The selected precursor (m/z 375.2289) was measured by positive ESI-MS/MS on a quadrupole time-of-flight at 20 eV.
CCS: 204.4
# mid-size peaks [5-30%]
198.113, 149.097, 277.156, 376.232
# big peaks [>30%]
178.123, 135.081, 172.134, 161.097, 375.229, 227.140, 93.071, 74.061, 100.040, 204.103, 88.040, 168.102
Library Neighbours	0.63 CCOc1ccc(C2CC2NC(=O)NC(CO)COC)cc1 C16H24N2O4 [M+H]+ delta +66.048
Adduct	[M+H]+
Neutral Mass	374.2206
Formula	C21H30N2O4
Fragments	227.140 C11H19N2O3+; 178.123 C11H16NO+; 172.134 C9H18NO2+; 161.097 C11H13O+; 135.081 C9H11O+
Smiles	CCOc1ccc(C2CC2NC(=O)N2CCOC3(CCOCC3)CC2)cc1
